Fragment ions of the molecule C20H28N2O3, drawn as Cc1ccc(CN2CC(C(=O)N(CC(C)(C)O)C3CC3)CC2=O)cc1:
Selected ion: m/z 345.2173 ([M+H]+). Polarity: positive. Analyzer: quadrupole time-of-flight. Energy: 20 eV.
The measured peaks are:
INTENSE [> 30 %]: 105.070 [C8H9+] / 327.207 [C20H27N2O2+]. MODERATE [5–30 %]: 112.113 [C7H14N+] / 223.145 [C12H19N2O2+] / 345.218 [C20H29N2O3+]. FAINT [≤ 5 %]: 134.098 [C9H12N+] / 212.129 [C11H18NO3+] / 235.144 [C13H19N2O2+].
